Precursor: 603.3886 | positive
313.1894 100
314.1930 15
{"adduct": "[2M+Na]+", "neutral_mass": "290.1994", "formula": "C17H26N2O2", "instrument": "Bruker timsTOF Pro 2", "collision_energy": "40 eV", "ccs": "256.3"}
